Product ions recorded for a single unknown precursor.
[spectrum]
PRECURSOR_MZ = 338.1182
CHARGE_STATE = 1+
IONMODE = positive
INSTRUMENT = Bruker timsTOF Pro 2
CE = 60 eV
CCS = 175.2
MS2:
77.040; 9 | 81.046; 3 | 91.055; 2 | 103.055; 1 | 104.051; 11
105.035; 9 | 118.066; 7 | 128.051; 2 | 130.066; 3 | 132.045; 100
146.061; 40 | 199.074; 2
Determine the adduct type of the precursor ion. [M+H]+. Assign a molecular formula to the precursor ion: C15H20N3O4S+. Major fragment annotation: 146.061 C9H8NO+; 132.045 C8H6NO+; 118.066 C8H8N+; 105.035 C7H5O+; 77.040 C6H5+. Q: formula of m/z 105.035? C7H5O+. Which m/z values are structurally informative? 105.035 = benzoyl; 77.040 = phenyl. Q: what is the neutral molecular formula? C15H19N3O4S. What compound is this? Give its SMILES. CCOC(=O)c1ccccc1N(CC)S(=O)(=O)c1cn(C)cn1.
